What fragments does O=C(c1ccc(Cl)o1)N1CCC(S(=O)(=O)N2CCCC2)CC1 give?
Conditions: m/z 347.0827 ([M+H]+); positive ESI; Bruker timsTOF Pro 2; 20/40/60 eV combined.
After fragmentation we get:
ABUNDANT, 30-100%	128.9744 [C5H2ClO2+]	212.0480 [C10H11ClNO2+]
LESS ABUNDANT, 5-30%	72.9847 [C3H2Cl+]	158.0009 [C6H5ClNO2+]	347.0835 [C14H20ClN2O4S+]
LOW ABUNDANCE, 0-5%	84.0816 [C5H10N+]
CCS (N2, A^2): 176.0
